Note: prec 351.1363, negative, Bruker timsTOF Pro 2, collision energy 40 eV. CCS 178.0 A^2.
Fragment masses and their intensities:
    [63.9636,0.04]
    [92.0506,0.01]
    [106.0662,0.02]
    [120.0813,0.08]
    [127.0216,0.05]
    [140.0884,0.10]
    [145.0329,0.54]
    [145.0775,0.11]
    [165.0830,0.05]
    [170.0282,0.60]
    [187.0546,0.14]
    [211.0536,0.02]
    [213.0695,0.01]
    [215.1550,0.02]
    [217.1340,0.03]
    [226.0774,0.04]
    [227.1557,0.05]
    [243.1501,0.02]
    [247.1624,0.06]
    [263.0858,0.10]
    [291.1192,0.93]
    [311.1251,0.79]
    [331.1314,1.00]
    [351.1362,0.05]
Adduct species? [M-H]-. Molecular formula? C15H23F3N2O2S. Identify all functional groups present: nitrile; sulfonamide; trifluoromethyl. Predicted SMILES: N#CC1(CS(=O)(=O)NC2CCCCC2CC(F)(F)F)CCCC1.
